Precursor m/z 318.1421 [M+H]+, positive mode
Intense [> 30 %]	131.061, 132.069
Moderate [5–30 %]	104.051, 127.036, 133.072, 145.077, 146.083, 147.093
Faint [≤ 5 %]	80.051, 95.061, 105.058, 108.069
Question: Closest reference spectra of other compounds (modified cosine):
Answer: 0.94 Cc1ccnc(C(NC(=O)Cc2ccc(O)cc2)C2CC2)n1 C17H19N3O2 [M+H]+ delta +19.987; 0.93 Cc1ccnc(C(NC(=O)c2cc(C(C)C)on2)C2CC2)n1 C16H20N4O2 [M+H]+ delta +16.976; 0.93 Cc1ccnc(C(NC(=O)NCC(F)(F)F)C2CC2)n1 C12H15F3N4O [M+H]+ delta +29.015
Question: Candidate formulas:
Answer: C17H17F2N3O (+2.7 ppm), C10H25FN3O3PS (+3.1 ppm), C10H14F3N9 (+7.6 ppm); 37 CHNOPSFCl formulas within 10 ppm
Question: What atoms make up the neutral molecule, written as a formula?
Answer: C17H17F2N3O
Question: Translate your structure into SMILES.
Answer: Cc1ccnc(C(NC(=O)Cc2ccc(F)c(F)c2)C2CC2)n1
Question: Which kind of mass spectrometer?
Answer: Bruker timsTOF Pro 2
Question: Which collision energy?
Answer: 60 eV
Question: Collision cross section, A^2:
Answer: 173.8
